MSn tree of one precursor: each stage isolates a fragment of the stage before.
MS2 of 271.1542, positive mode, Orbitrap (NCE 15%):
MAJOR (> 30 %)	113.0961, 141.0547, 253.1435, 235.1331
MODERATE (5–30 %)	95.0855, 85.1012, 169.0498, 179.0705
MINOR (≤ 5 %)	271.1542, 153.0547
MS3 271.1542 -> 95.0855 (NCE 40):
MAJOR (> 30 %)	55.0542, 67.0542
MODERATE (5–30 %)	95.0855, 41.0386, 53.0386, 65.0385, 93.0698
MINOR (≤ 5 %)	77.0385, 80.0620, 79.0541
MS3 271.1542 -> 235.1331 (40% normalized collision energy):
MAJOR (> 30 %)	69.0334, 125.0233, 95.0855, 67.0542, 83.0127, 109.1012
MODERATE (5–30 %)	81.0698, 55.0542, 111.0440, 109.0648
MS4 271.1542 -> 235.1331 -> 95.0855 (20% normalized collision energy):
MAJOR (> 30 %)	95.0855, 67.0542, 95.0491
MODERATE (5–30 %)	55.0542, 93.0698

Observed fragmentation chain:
C14H23O5+ -(C7H12O5)-> C7H11+
C14H23O5+ -(H4O2)-> C14H19O3+ -(C7H8O3)-> C7H11+
Question: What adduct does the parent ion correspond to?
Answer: [M+H]+
Question: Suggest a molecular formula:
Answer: C14H22O5
Question: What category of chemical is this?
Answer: Pyrans / Pyranones and derivatives
Question: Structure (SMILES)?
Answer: Cc1c(O)cc(CC(O)C(C)C(O)C(C)C)oc1=O
